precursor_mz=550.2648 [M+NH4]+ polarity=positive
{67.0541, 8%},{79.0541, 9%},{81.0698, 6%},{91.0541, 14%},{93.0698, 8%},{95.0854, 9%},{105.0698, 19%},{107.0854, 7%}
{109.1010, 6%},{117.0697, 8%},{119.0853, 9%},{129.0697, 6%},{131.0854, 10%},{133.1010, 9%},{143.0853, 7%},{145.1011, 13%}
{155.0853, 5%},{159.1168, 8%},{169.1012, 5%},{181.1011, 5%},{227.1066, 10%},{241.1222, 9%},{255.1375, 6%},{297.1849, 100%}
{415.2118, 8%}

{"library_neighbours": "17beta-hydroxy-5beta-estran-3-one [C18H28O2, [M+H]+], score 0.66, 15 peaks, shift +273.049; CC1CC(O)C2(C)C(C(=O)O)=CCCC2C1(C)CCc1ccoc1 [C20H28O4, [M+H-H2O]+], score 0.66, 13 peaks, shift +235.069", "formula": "C28H36O10", "smiles": "C=C1CCC2C(C)(COC(=O)CCC(=O)O)C(OC(=O)CCC(=O)O)CCC2(C)C1C=CC1=CCOC1=O", "name": "Dehydroandrographolide succinate", "instrument": "Orbitrap ID-X, MSn scans merged into one pseudo-MS2", "collision_energy": "merged NCE 15/20/40/60"}
